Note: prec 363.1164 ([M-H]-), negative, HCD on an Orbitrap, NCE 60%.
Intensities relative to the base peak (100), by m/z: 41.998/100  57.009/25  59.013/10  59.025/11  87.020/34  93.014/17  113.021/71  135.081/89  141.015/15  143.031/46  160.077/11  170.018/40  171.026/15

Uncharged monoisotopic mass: 364.1235. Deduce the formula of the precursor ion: C18H17F2N2O4-. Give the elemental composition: C18H18F2N2O4. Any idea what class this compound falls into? Benzene and substituted derivatives / Phenylacetamides. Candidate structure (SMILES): CCc1c(C(=O)NNC(=O)C(O)c2cc(F)cc(F)c2)ccc(O)c1C.
